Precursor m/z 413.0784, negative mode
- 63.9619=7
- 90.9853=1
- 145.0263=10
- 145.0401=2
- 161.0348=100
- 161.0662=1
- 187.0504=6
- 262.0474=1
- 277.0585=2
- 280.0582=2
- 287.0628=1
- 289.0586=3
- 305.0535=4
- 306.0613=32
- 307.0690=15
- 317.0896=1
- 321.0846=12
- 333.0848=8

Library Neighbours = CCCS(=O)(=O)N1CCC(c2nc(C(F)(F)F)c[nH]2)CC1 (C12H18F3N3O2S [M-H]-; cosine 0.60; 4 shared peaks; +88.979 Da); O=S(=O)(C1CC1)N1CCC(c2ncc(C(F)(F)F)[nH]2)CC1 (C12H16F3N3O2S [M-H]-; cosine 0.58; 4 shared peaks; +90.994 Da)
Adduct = [M-H]-
Neutral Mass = 414.0861
Formula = C18H17F3N2O4S
Precursor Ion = C18H16F3N2O4S-
Fragments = 333.0848 C17H12F3N2O2-; 321.0846 C16H12F3N2O2-; 63.9619 O2S-
Smiles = COc1ccc(N2CCCS2(=O)=O)cc1NC(=O)c1cccc(C(F)(F)F)c1
Instrument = Orbitrap ID-X
Collision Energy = NCE 60
